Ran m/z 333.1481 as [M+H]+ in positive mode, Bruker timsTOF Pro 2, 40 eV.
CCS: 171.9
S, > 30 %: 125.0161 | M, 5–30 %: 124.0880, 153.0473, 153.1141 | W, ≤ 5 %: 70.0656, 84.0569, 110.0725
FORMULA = C17H21ClN4O
DIAGNOSTIC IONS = 125.0161 = chlorobenzyl
SMILES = Cn1cnnc1C1CCN(C(=O)C(C)(C)c2ccccc2Cl)C1
